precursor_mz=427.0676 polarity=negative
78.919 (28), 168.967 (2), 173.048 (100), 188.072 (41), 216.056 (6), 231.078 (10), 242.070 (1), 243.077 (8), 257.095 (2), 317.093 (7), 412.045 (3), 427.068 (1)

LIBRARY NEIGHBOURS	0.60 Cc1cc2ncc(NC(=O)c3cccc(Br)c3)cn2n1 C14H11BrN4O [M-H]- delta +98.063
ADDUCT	[M-H]-
FORMULA	C21H21BrN2O3
GROUPS	amide; methoxy; benzene ring; pyridine; aryl bromide
SMILES	COc1cccc2c(=O)c(C)c(C(=O)NC(C)Cc3ccccc3Br)[nH]c12
INSTRUMENT	Bruker timsTOF Pro 2
COLLISION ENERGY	40 eV
CCS	193.3
